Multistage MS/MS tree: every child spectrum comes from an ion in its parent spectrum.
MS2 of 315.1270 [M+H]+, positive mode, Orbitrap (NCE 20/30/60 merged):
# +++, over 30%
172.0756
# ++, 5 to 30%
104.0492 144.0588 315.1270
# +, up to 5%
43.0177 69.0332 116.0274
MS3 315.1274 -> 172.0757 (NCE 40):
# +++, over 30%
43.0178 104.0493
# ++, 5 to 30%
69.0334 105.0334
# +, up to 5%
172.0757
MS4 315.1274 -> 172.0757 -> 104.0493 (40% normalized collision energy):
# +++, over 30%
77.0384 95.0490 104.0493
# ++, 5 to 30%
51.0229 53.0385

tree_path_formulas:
C16H19N4OS+ -(C5H9N3S)-> C11H10NO+
Formula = C16H18N4OS
Smiles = CCn1c(C)nnc1SCc1nc(-c2ccccc2)oc1C
